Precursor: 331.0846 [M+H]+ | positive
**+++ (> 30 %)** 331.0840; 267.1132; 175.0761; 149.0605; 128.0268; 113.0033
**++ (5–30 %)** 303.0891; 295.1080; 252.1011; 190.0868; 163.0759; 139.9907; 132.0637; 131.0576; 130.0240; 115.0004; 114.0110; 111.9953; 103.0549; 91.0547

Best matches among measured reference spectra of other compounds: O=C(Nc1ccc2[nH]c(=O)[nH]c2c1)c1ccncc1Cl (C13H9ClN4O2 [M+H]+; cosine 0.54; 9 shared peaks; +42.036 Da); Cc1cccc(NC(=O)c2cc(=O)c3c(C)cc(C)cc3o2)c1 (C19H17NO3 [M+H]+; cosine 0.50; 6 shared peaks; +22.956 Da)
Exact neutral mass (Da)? 330.0771
Molecular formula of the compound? C17H15ClN2O3
The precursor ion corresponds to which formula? C17H16ClN2O3+
What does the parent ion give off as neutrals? CO (carbon monoxide) to 303.0891
Are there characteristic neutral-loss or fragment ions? 91.0547 = benzyl/tropylium
Report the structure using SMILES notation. O=C(NC1CC1c1ccc2c(c1)OCCO2)c1ccncc1Cl
Which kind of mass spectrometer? Bruker timsTOF Pro 2
Which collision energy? stepped 20/40/60 eV
CCS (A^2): 170.8
